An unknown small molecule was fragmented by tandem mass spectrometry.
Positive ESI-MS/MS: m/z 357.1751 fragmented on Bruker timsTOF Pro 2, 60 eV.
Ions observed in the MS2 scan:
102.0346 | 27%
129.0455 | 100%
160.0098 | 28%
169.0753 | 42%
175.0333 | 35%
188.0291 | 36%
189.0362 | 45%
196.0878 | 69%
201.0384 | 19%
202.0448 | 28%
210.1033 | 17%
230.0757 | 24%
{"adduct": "[M+H]+", "formula": "C19H24N4OS", "smiles": "CC1CC(NC(=O)CSc2nc3ccccc3nc2N2CCCC2)C1", "name": "N-(3-methylcyclobutyl)-2-{[3-(pyrrolidin-1-yl)quinoxalin-2-yl]sulfanyl}acetamide"}
